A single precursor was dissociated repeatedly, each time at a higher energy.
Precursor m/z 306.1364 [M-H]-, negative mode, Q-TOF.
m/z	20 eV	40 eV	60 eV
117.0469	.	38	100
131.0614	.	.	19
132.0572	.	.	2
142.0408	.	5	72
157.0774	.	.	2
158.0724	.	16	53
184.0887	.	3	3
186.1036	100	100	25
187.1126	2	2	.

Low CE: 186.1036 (C11H12N3-) most intense. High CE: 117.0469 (C7H5N2-) most intense.
Propose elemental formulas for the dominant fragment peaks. 186.1036 C11H12N3-, 158.0724 C9H8N3-, 142.0408 C8H4N3-, 131.0614 C8H7N2-, 117.0469 C7H5N2-. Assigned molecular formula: C17H17N5O. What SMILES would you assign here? O=C(Nc1ccncc1)N1CCCC1c1nc2ccccc2[nH]1.
